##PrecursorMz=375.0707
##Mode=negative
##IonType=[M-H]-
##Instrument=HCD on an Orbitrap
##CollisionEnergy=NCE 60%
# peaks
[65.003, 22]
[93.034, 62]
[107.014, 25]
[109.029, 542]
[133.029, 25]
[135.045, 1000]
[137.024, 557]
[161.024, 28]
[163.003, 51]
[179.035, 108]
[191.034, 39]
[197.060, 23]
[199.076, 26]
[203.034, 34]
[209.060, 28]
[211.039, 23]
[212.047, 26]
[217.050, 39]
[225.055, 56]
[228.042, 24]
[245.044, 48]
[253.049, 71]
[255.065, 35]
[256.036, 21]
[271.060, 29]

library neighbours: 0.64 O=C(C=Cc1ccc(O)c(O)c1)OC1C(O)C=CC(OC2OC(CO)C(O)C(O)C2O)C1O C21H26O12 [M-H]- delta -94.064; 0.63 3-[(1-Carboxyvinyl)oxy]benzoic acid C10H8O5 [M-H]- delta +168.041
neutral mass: 376.0794
candidate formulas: C14H24Cl2FO4P (+1.7 ppm), C13H21N4O3PS2 (-3.4 ppm), C18H16O9 (-3.9 ppm), C12H15ClF2N8S (-4.6 ppm), C13H13N8O4P (-4.7 ppm); 87 CHNOPSFCl formulas within 5 ppm
formula: C18H16O9
class: Depsides and depsidones
groups: carboxylic acid; lactone; phenol; methoxy; benzene ring
name: 3,9,10-Trihydroxy-4-(methoxymethyl)-1,7-dimethyl-6-oxobenzo)b()1,4(benzodioxepine-2-carboxylic acid
smiles: COCc1c(O)c(C(=O)O)c(C)c2c1OC(=O)c1c(C)cc(O)c(O)c1O2
